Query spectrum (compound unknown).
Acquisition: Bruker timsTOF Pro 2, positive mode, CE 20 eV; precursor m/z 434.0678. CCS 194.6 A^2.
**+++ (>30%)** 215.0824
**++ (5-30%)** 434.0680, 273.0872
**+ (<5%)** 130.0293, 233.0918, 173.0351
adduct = [M+H]+
formula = C20H17Cl2N3O4
smiles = CCCn1nc(C(=O)OCC(=O)Nc2c(Cl)cccc2Cl)c2ccccc2c1=O
